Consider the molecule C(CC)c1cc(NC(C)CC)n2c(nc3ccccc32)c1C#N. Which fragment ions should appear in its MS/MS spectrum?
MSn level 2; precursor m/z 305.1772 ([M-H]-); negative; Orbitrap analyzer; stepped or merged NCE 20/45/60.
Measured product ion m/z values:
over 30%:
305.177 [C19H21N4-]
5 to 30%:
206.072 [C13H8N3-],220.088 [C14H10N3-]
up to 5%:
194.085,208.088 [C13H10N3-],221.095 [C14H11N3-],275.130 [C17H15N4-]
